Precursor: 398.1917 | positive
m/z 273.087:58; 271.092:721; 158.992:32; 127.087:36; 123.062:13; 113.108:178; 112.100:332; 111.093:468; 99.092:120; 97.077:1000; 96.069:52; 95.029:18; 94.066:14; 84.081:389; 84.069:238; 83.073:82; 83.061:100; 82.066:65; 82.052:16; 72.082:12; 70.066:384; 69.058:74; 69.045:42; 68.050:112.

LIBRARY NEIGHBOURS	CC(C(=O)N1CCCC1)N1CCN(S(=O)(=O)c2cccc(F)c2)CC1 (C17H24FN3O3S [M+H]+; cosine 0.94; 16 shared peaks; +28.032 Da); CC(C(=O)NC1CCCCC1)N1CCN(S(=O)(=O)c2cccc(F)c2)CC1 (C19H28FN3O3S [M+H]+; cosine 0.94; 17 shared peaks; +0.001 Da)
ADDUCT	[M+H]+
FORMULA	C19H28FN3O3S
SMILES	O=S(=O)(c1ccccc1F)N1CCN(C(C)C(=O)NC2CCCCC2)CC1
INSTRUMENT	Bruker timsTOF Pro 2
COLLISION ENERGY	60 eV
CCS	201.3
